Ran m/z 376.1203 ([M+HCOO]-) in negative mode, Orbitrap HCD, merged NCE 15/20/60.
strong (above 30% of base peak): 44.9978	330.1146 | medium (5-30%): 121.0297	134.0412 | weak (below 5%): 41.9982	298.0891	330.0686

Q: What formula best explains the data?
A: C18H18FNO4
Q: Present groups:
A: ester, amide, methoxy, benzene ring, aryl fluoride
Q: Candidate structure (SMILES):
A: COC(=O)c1ccc(C(=O)NCC(OC)c2cccc(F)c2)cc1
